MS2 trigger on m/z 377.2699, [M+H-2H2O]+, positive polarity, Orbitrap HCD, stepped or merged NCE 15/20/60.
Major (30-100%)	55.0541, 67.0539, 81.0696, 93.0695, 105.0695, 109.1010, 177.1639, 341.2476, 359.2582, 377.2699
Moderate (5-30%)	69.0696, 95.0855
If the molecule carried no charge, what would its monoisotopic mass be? 412.2825. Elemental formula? C23H40O6. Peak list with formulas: 359.2582 C23H35O3+, 341.2476 C23H33O2+, 177.1639 C13H21+, 81.0696 C6H9+, 55.0541 C4H7+. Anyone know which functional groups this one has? carboxylic acid; alcohol. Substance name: (2Z)-2-[(E)-11-hydroxy-6-(hydroxymethyl)-2,4,8,10-tetramethyldodec-2-enylidene]-4-methylpentanedioic acid. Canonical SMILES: CC(=CC(C)CC(CO)CC(C)CC(C)C(C)O)C=C(CC(C)C(=O)O)C(=O)O.
